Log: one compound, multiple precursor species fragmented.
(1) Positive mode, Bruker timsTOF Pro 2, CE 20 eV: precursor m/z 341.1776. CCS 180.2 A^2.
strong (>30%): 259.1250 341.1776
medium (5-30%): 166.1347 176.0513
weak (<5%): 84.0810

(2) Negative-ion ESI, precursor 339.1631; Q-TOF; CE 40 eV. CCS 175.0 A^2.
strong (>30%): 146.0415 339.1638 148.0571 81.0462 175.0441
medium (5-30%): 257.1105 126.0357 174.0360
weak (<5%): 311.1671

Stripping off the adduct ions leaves 340.1703 from 341.1776 as [M+H]+, 340.1704 from 339.1631 as [M-H]-.
Question: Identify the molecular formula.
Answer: C19H21FN4O
Question: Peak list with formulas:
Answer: from the [M+H]+ precursor, 259.1250 C15H16FN2O+; 176.0513 C10H7FNO+; 84.0810 C5H10N+
Question: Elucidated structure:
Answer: Cc1cnn(CC2CCCN2C(=O)Cc2c[nH]c3cc(F)ccc23)c1
Question: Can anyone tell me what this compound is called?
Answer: 2-(6-fluoro-1H-indol-3-yl)-1-{2-[(4-methyl-1H-pyrazol-1-yl)methyl]pyrrolidin-1-yl}ethan-1-one
